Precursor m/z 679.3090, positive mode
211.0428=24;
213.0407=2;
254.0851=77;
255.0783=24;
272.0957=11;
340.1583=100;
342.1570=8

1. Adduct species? [2M+H]+
2. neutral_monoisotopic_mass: 339.1504
3. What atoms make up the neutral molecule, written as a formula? C17H25NO4S
4. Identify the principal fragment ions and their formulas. 340.1583 C17H26NO4S+; 272.0957 C12H18NO4S+; 254.0851 C12H16NO3S+; 211.0428 C10H11O3S+
5. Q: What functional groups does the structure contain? amide, sulfone, benzene ring, morpholine
6. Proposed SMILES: CCc1ccc(C(=O)N2CCOCC2(C)CC)cc1S(C)(=O)=O
7. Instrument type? Bruker timsTOF Pro 2
8. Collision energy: stepped 20/40/60 eV
9. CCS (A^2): 249.1
